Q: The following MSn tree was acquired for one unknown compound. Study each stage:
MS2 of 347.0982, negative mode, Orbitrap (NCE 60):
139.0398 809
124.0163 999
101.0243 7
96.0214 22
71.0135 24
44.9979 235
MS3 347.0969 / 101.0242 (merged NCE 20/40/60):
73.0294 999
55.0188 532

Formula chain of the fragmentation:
C14H19O10-, minus C10H14O7 gives C4H5O3-
Adduct	[M+HCOO]-
Formula	C13H18O8
Class	Organic oxygen compounds > Organooxygen compounds > Carbohydrates and carbohydrate conjugates
Smiles	COc1cc(O)cc(OC2OC(CO)C(O)C(O)C2O)c1
Name	3-methoxy-5-hydroxyphenol-1-O-beta-d-glucopyranoside
